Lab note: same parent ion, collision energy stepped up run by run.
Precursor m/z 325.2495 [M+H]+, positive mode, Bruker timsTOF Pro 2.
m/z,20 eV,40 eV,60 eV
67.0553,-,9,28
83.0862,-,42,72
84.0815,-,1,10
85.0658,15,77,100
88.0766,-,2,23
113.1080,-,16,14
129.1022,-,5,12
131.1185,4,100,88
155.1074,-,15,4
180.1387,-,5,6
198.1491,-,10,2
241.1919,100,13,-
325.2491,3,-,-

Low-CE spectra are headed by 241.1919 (C13H25N2O2+); high-CE spectra are headed by 85.0658 (C5H9O+).
FRAGMENTS: 241.1919 C13H25N2O2+, 155.1074 C9H15O2+, 131.1185 C6H15N2O+, 129.1022 C6H13N2O+, 113.1080 C6H13N2+, 88.0766 C4H10NO+, 85.0658 C5H9O+, 84.0815 C5H10N+
FORMULA: C18H32N2O3
SMILES: O=C(C1CCCCC1)N1CCN(CCOC2CCCCO2)CC1
NAME: 1-cyclohexanecarbonyl-4-[2-(oxan-2-yloxy)ethyl]piperazine
